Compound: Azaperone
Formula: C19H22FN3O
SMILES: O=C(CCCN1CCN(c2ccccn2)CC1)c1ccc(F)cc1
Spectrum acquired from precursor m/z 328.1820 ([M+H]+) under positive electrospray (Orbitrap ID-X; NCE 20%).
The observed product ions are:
        M/Z  height [%]       label
    328.181         100 C19H23FN3O+
    165.071          85   C10H10FO+
    121.076          54     C7H9N2+
    147.091          14    C9H11N2+
    123.024           2     C7H4FO+
    164.118           2    C9H14N3+
